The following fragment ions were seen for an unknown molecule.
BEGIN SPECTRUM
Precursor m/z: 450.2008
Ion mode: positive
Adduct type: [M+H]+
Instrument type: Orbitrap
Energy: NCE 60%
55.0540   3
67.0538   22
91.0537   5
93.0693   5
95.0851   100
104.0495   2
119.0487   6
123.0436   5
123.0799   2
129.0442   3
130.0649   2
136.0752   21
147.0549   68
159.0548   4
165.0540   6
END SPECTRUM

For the [M+H]+ case the neutral comes to 450.2008 - 1.0073 = 449.1935 Da.
87 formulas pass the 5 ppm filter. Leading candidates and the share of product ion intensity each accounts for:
C18H24FN9O4 0.0 ppm, 100%
C20H27F4N3O4 -0.5 ppm, 100%
C25H27N3O5 -3.4 ppm, 100%
Parsimony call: C25H27N3O5 (-3.4 ppm, RDBE 14) beats C18H24FN9O4, which covers the fragments equally but needs more heteroatom kinds.
Proposed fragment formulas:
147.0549 C8H7N2O+, loss of C17H21NO4
136.0752 C8H10NO+, loss of C17H18N2O4; tyrosine immonium
119.0487 C8H7O+, loss of C17H21N3O4
95.0851 C7H11+, loss of C18H17N3O5
67.0538 C5H7+, loss of C20H21N3O5
Assigned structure O=C(NC(Cc1ccc(O)cc1)C(=O)O)C1CCC(Cn2cnc3ccccc3c2=O)CC1; molecular formula C25H27N3O5.
